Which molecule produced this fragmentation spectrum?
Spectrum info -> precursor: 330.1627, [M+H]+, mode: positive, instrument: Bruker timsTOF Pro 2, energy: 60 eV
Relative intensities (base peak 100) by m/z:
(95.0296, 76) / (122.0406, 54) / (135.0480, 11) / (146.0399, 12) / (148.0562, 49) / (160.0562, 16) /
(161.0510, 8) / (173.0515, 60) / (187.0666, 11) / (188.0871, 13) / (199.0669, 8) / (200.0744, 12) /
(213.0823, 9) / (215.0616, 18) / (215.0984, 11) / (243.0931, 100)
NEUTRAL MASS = 329.1540
PRECURSOR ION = C18H21FN3O2+
FRAGMENTS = 243.0931 C14H12FN2O+, 173.0515 C10H6FN2+, 95.0296 C6H4F+
NEUTRAL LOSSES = C4H9NO (morpholine) to 243.0931
FORMULA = C18H20FN3O2
RDBE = 10
GROUPS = amide; benzene ring; morpholine; pyrazole; aryl fluoride
SMILES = O=C(c1nn(-c2ccc(F)cc2)c2c1CCCC2)N1CCOCC1
NAME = 1-(4-fluorophenyl)-3-(morpholine-4-carbonyl)-4,5,6,7-tetrahydro-1H-indazole
